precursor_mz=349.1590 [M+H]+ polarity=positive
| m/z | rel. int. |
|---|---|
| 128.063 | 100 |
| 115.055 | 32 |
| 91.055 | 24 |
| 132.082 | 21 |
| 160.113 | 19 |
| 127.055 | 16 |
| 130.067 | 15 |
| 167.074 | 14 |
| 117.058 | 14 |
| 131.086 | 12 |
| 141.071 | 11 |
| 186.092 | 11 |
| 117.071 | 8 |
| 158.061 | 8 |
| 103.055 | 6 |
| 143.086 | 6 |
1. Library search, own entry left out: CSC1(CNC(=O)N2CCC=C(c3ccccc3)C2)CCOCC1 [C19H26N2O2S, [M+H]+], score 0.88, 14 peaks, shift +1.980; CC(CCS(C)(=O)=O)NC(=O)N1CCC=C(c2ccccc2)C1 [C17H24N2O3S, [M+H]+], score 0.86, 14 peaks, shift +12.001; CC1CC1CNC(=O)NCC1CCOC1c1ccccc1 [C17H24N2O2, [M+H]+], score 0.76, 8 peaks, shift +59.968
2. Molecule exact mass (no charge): 348.1508
3. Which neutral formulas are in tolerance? C15H22F6O2 (-1.9 ppm), C18H24N2O3S (+2.8 ppm), C18H24F4S (-5.1 ppm); 66 CHNOPSFCl formulas within 10 ppm
4. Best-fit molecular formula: C18H24N2O3S
5. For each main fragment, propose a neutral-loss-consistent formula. 132.082 C9H10N+; 128.063 C10H8+; 115.055 C9H7+
6. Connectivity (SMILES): O=C(NCC1CCS(=O)(=O)CC1)N1CCC=C(c2ccccc2)C1
7. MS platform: Bruker timsTOF Pro 2
8. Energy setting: 60 eV
9. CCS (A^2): 188.8
